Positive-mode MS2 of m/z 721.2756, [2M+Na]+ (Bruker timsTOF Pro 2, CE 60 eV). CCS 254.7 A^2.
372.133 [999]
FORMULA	C20H19N3O3
RDBE	13
